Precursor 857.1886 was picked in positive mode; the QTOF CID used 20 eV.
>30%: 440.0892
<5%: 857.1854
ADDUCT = [2M+Na]+
FORMULA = C19H19N3O6S
